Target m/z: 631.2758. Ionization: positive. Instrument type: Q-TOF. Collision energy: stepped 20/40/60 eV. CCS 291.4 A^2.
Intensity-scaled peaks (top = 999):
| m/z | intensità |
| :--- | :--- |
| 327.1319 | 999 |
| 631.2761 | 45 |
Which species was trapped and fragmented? [2M+Na]+
So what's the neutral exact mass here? 304.1423
What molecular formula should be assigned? C16H20N2O4
Major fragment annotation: 327.1319 C16H20N2NaO4+
